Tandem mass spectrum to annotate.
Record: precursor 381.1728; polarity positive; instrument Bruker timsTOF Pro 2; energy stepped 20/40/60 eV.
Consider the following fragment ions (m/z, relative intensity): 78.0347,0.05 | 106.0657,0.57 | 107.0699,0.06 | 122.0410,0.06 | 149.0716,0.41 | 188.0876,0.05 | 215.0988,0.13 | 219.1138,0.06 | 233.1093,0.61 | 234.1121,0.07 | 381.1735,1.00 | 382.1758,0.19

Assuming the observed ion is [M+H]+, M is 381.1728 - 1.0073 = 380.1655 Da.
Taking C21H21FN4O2 from the 96 candidates at 10 ppm (+1.8 ppm error, RDBE 13).
Fragment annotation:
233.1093 C13H14FN2O+, loss of C8H8N2O
219.1138 C12H15N2O2+, loss of C9H7FN2
215.0988 C13H12FN2+, loss of C8H10N2O2
106.0657 C7H8N+, loss of C14H14FN3O2
Rough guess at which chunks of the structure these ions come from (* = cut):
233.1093 *C1CCOC1c1cnn(-c2ccccc2F)c1
219.1138 *C1OCCC1C(=O)NC(C)c1cccnc1
106.0657 *C(C)c1cccnc1
Pretty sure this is c1ccncc1C(C)NC(=O)C1CCOC1c1cnn(-c2ccccc2F)c1 - formula checks out as C21H21FN4O2.
